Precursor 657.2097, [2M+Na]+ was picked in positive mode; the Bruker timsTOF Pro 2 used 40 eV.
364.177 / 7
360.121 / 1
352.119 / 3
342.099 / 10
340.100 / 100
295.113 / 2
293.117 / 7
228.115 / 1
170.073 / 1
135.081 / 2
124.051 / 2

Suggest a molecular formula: C14H20FNO4S. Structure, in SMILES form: CC(C)Oc1ccc(S(=O)(=O)N2CC(F)CC2CO)cc1.
